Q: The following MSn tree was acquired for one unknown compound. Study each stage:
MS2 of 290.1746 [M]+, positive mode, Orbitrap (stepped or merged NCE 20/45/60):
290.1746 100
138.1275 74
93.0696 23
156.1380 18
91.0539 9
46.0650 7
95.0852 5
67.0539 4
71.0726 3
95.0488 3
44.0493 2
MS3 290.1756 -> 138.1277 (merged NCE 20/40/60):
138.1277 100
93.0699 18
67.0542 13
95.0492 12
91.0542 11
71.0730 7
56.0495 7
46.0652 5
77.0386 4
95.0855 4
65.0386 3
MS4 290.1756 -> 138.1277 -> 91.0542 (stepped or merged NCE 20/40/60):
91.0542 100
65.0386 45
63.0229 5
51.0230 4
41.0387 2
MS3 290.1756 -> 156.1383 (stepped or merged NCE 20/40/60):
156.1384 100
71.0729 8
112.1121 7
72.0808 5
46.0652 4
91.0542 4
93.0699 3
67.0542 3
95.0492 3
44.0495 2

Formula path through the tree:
C17H24NO3+ -(C8H8O3)-> C9H16N+ -(C2H9N)-> C7H7+
C17H24NO3+ -(C8H6O2)-> C9H18NO+
formula	C17H24NO3+
name	Methylhomatropine
smiles	C[N+]1(C)C2CCC1CC(OC(=O)C(O)c1ccccc1)C2
